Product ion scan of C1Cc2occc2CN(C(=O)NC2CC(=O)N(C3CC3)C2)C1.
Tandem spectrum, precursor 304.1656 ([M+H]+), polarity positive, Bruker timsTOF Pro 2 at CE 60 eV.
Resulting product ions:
68.0504	23	C4H6N+
77.0390	38	C6H5+
79.0548	12	C6H7+
80.0500	16	C5H6N+
81.0573	9	C5H7N+
91.0545	22	C7H7+
95.0494	12	C6H7O+
96.0452	11	C5H6NO+
96.0814	100	C6H10N+
110.0971	40	C7H12N+
124.0760	36	C7H10NO+
136.0761	21	C8H10NO+
